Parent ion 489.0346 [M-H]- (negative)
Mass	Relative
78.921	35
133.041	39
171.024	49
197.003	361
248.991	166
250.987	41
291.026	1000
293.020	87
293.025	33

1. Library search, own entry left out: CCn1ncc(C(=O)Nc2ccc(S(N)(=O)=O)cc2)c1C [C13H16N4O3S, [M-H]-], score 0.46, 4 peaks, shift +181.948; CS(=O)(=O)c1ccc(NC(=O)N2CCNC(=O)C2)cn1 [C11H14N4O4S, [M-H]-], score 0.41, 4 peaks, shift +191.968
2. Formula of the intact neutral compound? C19H19BrN6O3S
3. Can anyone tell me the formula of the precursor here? C19H18BrN6O3S-
4. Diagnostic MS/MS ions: 78.921 = bromide
5. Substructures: sulfonamide, urea, benzene ring, aryl bromide
6. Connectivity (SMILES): NS(=O)(=O)c1ccc(NC(=O)N2CCn3c(Cc4cccc(Br)c4)nnc3C2)cc1
7. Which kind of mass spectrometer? Bruker timsTOF Pro 2
8. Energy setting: 40 eV
9. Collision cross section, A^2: 214.3
